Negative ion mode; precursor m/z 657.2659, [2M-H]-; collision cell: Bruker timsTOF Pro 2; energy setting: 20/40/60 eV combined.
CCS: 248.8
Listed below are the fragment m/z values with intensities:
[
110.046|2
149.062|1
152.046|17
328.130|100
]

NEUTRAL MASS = 329.1376
FORMULA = C17H19N3O4
NAME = 2-benzyl-3-[(1-methyl-6-oxo-1,6-dihydropyridazin-3-yl)formamido]butanoic acid
SMILES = O=C(NC(C)C(Cc1ccccc1)C(=O)O)c1ccc(=O)n(C)n1
